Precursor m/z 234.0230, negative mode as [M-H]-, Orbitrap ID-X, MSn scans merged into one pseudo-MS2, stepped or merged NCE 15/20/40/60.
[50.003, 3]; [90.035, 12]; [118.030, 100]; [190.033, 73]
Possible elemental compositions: C11H9NO3S (-0.2 ppm), C5H8F3NO6 (-0.4 ppm), C11H7ClFN3 (-4.2 ppm); 8 CHNOPSFCl formulas within 5 ppm. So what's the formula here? C11H9NO3S. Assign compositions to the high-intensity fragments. 190.033 C10H8NOS-. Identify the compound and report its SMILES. O=C(O)Cc1csc(-c2ccc(O)cc2)n1.
